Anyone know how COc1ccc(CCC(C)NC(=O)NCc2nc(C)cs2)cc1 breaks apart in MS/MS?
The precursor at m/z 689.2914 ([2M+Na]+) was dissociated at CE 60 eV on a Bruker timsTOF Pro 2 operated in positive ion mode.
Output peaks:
strong (>30%): 356.140
medium (5-30%): 177.009 202.121
weak (<5%): 151.030
Collision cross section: 250.2
